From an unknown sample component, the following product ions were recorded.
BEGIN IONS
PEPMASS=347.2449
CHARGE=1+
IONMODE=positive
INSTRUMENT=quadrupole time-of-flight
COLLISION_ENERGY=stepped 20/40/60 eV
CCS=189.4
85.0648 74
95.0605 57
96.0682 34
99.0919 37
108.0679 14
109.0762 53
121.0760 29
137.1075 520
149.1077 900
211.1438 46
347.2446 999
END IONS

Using [M+H]+, the arithmetic 347.2449 - 1.0073 gives 346.2376 Da for M.
Within 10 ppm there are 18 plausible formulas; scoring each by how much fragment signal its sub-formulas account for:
C12H30N10S +0.2 ppm, 93%
C19H30N4O2 +2.2 ppm, 100%
C12H27FN10O +6.6 ppm, 100%
C24H30N2 -9.5 ppm, 93%
C15H26N10 +9.9 ppm, 93%
Rather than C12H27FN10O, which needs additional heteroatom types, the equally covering C19H30N4O2 is selected (+2.2 ppm, RDBE 7).
Interpretation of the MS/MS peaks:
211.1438 C11H19N2O2+, loss of C8H12N2
149.1077 C9H13N2+, loss of C10H18N2O2
137.1075 C8H13N2+, loss of C11H18N2O2
109.0762 C6H9N2+, loss of C13H22N2O2
99.0919 C5H11N2+, loss of C14H20N2O2
96.0682 C5H8N2+, loss of C14H23N2O2
95.0605 C5H7N2+, loss of C14H24N2O2
85.0648 C5H9O+, loss of C14H22N4O
Spectrum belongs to 1-({2-methyl-5H,6H,7H,8H-imidazo[1,2-a]pyridin-3-yl}methyl)-4-(3-methyloxolane-2-carbonyl)piperazine (C19H30N4O2); structure given as Cc1nc2n(c1CN1CCN(C(=O)C3OCCC3C)CC1)CCCC2.
